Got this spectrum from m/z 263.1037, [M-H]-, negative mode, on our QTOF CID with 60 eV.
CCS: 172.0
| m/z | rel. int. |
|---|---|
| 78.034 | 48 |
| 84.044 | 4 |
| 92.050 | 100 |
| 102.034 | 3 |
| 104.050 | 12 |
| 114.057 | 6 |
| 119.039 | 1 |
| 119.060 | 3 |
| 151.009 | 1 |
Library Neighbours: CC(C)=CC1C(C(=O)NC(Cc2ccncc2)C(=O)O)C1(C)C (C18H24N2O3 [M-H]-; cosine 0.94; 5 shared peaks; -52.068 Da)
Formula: C13H16N2O4
Precursor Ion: C13H15N2O4-
Fragments: 119.060 C7H7N2-, 114.057 C5H8NO2-, 104.050 C7H6N-, 102.034 C7H4N-, 92.050 C6H6N-, 84.044 C4H6NO-, 78.034 C5H4N-
Rdbe: 7
Groups: carboxylic acid, amide, pyridine
Smiles: O=C(NC(Cc1ccncc1)C(=O)O)C1CCOC1
